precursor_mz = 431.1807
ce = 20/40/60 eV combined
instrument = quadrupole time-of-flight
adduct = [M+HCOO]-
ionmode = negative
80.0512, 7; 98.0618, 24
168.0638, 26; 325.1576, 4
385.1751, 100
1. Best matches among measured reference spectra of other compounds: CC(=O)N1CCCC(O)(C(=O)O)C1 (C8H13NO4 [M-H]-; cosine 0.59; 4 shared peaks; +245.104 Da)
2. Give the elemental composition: C19H25F3N2O3
3. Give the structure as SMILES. N(CC1(c2ccccc2)CCOCC1)C(=O)N1CCOC(C(F)(F)F)C1C
